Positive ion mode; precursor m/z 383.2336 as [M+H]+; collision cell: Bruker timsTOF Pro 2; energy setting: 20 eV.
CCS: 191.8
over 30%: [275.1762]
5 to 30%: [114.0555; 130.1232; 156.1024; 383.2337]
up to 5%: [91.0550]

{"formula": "C23H30N2O3", "smiles": "CC1CCN(C(=O)NCc2ccccc2COCc2ccccc2)CC(C)O1"}
